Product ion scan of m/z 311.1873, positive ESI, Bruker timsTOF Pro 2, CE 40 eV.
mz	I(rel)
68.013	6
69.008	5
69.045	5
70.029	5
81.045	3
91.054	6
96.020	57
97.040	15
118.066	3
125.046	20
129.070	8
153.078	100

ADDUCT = [M+H]+
CANDIDATE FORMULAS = C18H22N4O (+2.1 ppm), C17H27ClN2O (-3.8 ppm), C17H26O5 (+6.4 ppm), C11H27N4O4P (+9.8 ppm); 24 CHNOPSFCl formulas within 10 ppm
FORMULA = C18H22N4O
DIAGNOSTIC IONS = 91.054 = benzyl/tropylium
SMILES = n1(CC)nncc1C(=O)N1CC2(CCCC2)C1c1ccccc1
